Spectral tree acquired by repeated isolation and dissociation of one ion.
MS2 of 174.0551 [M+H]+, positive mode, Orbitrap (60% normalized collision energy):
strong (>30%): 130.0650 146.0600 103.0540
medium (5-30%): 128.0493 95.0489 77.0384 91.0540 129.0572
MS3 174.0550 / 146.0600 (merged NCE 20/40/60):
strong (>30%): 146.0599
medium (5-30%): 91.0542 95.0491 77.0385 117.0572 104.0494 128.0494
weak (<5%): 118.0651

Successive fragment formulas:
C10H8NO2+, minus CO gives C9H8NO+
Q: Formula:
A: C10H7NO2
Q: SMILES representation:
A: O=C(O)c1ccnc2ccccc12
Q: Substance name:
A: Quinoline-4-carboxylic acid
